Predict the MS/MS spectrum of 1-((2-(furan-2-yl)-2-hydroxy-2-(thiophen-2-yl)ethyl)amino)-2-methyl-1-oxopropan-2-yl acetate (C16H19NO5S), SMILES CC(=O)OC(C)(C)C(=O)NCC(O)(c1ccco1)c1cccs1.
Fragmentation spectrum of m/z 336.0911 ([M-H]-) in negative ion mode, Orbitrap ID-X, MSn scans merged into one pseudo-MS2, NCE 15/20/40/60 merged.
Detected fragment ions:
41.998 = 17.9, 57.034 = 8.1, 59.014 = 30.9, 66.011 = 8.5, 67.019 = 11.5, 68.014 = 7.0, 69.034 = 25.9, 82.996 = 19.5, 95.014 = 9.9, 96.045 = 12.6, 102.056 = 7.9, 103.040 = 10.2, 108.046 = 10.3, 124.040 = 74.1, 192.066 = 22.9, 210.077 = 100.0, 226.054 = 9.3, 252.088 = 25.4, 294.081 = 35.2, 336.092 = 7.5
